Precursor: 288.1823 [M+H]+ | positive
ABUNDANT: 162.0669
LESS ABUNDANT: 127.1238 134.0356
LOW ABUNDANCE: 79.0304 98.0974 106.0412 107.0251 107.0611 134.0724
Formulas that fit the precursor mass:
C7H23ClFN9 (+0.4 ppm), C15H21N5O (+1.4 ppm), C12H22FN5O2 (-2.5 ppm), C15H29NS2 (+3.1 ppm), C14H25NO5 (+6.1 ppm); 9 CHNOPSFCl formulas within 10 ppm
Elemental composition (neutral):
C15H21N5O
Determine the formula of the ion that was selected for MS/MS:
C15H22N5O+
Major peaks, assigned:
162.0669 C8H8N3O+; 134.0356 C6H4N3O+; 127.1238 C7H15N2+
Which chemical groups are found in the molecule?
tertiary amine, urea, piperazine, pyrimidine
Any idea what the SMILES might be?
C1CN(C(=O)Nc2cnc(C3CC3)nc2)CCN1C1CC1
Which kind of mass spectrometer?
Bruker timsTOF Pro 2
CE:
stepped 20/40/60 eV
CCS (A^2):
261.4
